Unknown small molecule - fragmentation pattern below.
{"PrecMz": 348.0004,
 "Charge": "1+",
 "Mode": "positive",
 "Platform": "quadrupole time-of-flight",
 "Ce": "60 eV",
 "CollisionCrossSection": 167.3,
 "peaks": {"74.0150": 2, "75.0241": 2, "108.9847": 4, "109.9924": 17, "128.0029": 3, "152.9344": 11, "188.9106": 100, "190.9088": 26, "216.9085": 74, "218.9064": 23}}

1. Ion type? [M+H]+
2. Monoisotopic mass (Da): 346.9924
3. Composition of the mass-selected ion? C13H16BrClNO3+
4. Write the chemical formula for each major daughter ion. 216.9085 C7H3BrClO+, 188.9106 C6H3BrCl+, 152.9344 C6H2Br+, 109.9924 C6H3Cl+, 108.9847 C6H2Cl+
5. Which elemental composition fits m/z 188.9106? C6H3BrCl+
6. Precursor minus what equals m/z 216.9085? C6H13NO2
7. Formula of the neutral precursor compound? C13H15BrClNO3
8. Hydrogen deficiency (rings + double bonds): 6
9. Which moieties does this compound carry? ester; amide; benzene ring; aryl chloride; aryl bromide
10. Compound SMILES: CCOC(=O)CC(C)NC(=O)c1cccc(Br)c1Cl
